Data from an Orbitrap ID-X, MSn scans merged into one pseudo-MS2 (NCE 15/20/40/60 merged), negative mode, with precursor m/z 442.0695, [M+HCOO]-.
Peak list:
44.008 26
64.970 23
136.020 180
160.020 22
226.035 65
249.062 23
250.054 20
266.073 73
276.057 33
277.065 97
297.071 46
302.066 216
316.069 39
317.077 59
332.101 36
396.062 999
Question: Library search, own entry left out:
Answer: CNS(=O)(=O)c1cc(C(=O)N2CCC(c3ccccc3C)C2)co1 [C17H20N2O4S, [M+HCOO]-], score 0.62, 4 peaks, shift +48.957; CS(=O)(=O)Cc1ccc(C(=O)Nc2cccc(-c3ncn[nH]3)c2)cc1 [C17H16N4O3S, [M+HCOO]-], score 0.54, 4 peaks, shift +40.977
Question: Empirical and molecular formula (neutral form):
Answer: C17H14F3N3O3S
Question: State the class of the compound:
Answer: Pyrazoles
Question: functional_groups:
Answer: methoxy, sulfonamide, benzene ring, pyrazole, aryl fluoride
Question: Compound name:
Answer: Deracoxib
Question: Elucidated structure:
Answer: COc1ccc(-c2cc(C(F)F)nn2-c2ccc(S(N)(=O)=O)cc2)cc1F
